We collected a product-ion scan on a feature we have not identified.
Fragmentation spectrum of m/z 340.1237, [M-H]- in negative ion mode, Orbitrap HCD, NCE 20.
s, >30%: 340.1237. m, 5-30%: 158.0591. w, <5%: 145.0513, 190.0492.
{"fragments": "158.0591 C8H6N4-; 145.0513 C7H5N4-", "formula": "C17H19N5OS", "rdbe": "11", "smiles": "c1(NCC(c2ccsc2)N2CCOCC2)ncnc2ncccc12"}
